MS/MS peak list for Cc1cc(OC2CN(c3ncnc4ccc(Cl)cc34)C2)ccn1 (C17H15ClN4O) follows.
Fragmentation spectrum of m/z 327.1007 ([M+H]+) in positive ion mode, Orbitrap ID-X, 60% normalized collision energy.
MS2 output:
{192.0326, 1000}  {163.0060, 611}  {218.0484, 536}  {165.0217, 301}  {56.0494, 297}  {148.0758, 200}  {191.0373, 175}  {157.0636, 162}  {183.0794, 136}  {120.0808, 119}  {122.0600, 115}  {180.0326, 86}  {156.0685, 68}  {110.0601, 66}  {204.0325, 62}  {94.0651, 61}  {133.0523, 58}  {155.0605, 52}  {203.0374, 48}  {80.0494, 45}.
